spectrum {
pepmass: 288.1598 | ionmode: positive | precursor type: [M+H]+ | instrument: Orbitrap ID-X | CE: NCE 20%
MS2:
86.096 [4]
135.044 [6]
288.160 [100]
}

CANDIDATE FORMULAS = C17H21NO3 (+1.3 ppm), C14H22FNO4 (-2.7 ppm), C11H22N5O2P (+4.9 ppm); 10 CHNOPSFCl formulas within 5 ppm
FORMULA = C17H21NO3
FRAGMENTS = 135.044 C8H7O2+; 86.096 C5H12N+
DIAGNOSTIC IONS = 135.044 = methylenedioxybenzyl or methoxybenzoyl
RDBE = 8
CLASS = Benzodioxoles
NP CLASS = Alkaloids / Lysine alkaloids / Piperidine alkaloids
SMILES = O=C(C=CCCc1ccc2c(c1)OCO2)N1CCCCC1
NAME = Piperanine
MAIN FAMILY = Piperaceae
